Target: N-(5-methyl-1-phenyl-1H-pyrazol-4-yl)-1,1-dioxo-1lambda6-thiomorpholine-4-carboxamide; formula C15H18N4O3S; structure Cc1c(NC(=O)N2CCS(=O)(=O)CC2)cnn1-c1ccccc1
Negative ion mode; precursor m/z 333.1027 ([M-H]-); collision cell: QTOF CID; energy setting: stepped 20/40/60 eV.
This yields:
mz,intensity
333.1047,10
241.1096,4
241.1047,3
172.0880,8
134.0281,100
63.9616,6
